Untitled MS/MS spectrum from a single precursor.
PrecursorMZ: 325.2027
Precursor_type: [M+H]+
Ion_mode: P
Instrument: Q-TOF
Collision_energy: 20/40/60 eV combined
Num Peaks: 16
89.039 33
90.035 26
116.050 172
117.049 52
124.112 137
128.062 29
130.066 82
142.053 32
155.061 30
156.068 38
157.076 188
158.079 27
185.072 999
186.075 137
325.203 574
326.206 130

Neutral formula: C19H24N4O. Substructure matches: amide, tertiary amine, benzene ring, piperidine, pyrazole. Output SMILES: Cc1ccnn1-c1ccc(C(=O)NC2CCN(C3CC3)CC2)cc1.
